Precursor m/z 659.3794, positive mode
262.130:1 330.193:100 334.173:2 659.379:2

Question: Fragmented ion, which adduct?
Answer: [2M+H]+
Question: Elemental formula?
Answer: C17H23N5O2
Question: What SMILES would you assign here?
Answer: CC(C)n1cc(C#N)c(NC(=O)C2CC(=O)N(C3CCCC3)C2)n1
Question: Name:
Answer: N-[4-cyano-1-(propan-2-yl)-1H-pyrazol-3-yl]-1-cyclopentyl-5-oxopyrrolidine-3-carboxamide
Question: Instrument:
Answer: Bruker timsTOF Pro 2
Question: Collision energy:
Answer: 20 eV
Question: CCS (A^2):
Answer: 262.7
